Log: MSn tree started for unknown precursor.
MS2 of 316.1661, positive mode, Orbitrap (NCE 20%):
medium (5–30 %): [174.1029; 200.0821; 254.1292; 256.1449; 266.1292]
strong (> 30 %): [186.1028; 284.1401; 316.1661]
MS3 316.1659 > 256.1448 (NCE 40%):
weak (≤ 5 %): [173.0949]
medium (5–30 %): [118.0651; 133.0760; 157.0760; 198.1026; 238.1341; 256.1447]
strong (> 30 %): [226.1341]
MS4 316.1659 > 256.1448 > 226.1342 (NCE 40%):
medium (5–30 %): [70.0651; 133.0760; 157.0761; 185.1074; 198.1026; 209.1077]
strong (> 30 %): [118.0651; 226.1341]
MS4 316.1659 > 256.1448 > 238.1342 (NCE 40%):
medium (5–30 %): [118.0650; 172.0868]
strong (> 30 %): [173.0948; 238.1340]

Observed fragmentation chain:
C17H22N3O3+ -(C2H4O2)-> C15H18N3O+ -(CH2O)-> C14H16N3+
C17H22N3O3+ -(C2H4O2)-> C15H18N3O+ -(H2O)-> C15H16N3+
Adduct: [M+H]+
Formula: C17H21N3O3
Smiles: Cc1cc(NC(=O)C2(OC)CCOCC2)nn1-c1ccccc1
